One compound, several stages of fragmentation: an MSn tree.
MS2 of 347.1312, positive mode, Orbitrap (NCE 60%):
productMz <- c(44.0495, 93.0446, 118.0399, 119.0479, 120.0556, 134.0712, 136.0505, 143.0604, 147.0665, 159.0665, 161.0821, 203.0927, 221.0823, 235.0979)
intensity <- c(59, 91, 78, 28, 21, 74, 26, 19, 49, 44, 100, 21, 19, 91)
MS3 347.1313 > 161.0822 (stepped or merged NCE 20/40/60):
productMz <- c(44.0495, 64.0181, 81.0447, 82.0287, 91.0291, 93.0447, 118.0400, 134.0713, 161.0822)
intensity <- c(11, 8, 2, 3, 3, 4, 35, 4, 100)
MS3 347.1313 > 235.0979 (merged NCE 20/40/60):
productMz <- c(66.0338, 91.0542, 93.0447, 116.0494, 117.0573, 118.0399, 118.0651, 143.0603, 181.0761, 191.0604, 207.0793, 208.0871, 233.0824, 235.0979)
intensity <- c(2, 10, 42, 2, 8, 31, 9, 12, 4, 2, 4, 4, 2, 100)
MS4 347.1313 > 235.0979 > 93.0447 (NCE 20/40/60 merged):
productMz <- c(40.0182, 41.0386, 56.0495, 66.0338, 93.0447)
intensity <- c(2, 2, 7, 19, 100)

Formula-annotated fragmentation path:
C17H17F2N4O2+ -(C9H8F2O2)-> C8H9N4+
C17H17F2N4O2+ -(C3H6F2O2)-> C14H11N4+
1. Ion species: [M+H]+
2. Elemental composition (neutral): C17H16F2N4O2
3. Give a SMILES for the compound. FC(F)Oc1cccc(C2CN(c3ncnc4[nH]ccc34)CCO2)c1
